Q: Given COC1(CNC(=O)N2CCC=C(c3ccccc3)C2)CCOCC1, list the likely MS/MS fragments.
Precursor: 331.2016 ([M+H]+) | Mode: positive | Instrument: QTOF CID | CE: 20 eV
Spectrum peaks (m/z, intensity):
intense	186.0917 [C12H12NO+], 299.1760 [C18H23N2O2+]
moderate	160.1127 [C11H14N+], 269.1656 [C17H21N2O+]
faint	97.0654 [C6H9O+], 331.2022 [C19H27N2O3+]
